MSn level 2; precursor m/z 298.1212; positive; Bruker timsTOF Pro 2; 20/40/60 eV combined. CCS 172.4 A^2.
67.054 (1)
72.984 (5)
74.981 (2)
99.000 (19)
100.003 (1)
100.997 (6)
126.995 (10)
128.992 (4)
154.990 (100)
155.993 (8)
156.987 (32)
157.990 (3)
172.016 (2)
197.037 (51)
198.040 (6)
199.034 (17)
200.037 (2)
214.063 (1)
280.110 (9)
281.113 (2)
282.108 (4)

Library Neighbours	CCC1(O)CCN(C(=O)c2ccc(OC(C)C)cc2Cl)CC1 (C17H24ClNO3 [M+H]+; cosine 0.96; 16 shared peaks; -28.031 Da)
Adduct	[M+H]+
Neutral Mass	297.1132
Formula	C15H20ClNO3
Neutral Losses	H2O (water) to 280.110
Smiles	CC(C)Oc1ccc(C(=O)NC2CC(C)(O)C2)c(Cl)c1
